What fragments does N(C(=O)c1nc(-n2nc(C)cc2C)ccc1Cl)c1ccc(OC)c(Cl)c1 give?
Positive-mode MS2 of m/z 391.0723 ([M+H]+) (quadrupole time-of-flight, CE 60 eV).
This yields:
+++ over 30%: 171.0798, 170.0721
++ 5 to 30%: 156.0566, 143.0613
+ up to 5%: 144.0674, 131.0613, 129.0457, 125.9875
Ion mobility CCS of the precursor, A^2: 192.2
